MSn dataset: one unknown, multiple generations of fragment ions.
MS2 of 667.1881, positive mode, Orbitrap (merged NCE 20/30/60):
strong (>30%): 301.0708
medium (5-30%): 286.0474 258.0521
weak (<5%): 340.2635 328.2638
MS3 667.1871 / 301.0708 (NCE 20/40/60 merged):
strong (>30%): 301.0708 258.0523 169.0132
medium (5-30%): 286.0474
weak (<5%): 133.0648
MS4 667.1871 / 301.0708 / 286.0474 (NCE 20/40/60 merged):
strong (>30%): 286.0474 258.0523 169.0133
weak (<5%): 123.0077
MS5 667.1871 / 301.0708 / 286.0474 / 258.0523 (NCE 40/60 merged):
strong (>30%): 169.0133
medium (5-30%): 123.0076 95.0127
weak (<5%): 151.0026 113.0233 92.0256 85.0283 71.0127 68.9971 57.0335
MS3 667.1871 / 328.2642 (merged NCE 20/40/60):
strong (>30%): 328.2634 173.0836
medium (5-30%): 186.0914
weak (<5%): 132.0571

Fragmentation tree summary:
C30H35O17+, minus C14H22O11 gives C16H13O6+, minus CH3 gives C15H10O6+, minus CO gives C14H10O5+
1. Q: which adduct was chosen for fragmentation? [M+H]+
2. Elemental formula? C30H34O17
3. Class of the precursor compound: Flavonoids / Flavonoid glycosides
4. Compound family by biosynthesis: Shikimates and Phenylpropanoids / Flavonoids / Flavones
5. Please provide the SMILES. C1(CO)OC(Oc2cc(O)c3c(=O)cc(-c4ccc(OC)cc4)oc3c2O)C(OC2OC(COC(C)=O)C(O)C(O)C2O)C(O)C1O
6. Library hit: 7-[2-O-(6-O-Acetyl-beta-D-allopyranosyl)-beta-D-glucopyranosyloxy]-5,8-dihydroxy-4'-methoxyflavone
7. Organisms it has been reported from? Stachys recta, Stachys palaestina and 6 more
